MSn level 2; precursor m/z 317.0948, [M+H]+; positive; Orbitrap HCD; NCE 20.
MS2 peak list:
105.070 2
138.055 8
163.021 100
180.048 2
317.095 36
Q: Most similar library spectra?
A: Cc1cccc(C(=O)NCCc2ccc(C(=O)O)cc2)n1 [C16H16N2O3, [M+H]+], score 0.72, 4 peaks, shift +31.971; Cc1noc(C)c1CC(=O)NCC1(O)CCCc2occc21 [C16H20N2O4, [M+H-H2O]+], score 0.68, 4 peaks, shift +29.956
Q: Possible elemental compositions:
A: C11H23Cl2N2O2P (+0.3 ppm), C14H18F2N2S2 (-1.3 ppm), C16H16N2O3S (-2.0 ppm), C9H13FN8O2S (+2.9 ppm); 34 CHNOPSFCl formulas within 5 ppm
Q: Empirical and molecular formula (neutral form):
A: C16H16N2O3S
Q: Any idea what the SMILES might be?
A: Cc1noc(C)c1CC(=O)NCc1cc(-c2ccco2)cs1
